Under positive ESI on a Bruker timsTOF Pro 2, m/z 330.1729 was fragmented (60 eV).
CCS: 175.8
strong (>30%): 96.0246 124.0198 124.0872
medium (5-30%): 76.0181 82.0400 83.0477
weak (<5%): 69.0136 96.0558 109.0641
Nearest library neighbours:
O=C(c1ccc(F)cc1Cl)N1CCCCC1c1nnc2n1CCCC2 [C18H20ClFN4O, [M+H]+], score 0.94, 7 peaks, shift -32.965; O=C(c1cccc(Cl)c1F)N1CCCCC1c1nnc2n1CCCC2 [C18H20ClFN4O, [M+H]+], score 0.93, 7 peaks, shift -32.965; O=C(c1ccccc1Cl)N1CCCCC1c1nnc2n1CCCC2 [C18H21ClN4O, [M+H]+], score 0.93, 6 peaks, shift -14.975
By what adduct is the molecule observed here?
[M+H]+
Candidate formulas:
C11H28ClN5O2S (+1.2 ppm), C17H20FN5O (+1.3 ppm), C16H27NO4S (-1.4 ppm), C10H28N5O3PS (+1.8 ppm), C18H29Cl2N (-6.3 ppm); 35 CHNOPSFCl formulas within 10 ppm
Assigned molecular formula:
C17H20FN5O
Formula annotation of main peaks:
124.0872 C6H10N3+; 124.0198 C6H3FNO+; 96.0246 C5H3FN+; 83.0477 C5H7O+; 82.0400 C3H4N3+; 76.0181 C5H2N+
Structural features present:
amide; pyridine; piperidine; aryl fluoride
Which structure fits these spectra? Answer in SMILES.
C1CCn2c(nnc2C2CCCCN2C(=O)c2ccncc2F)C1
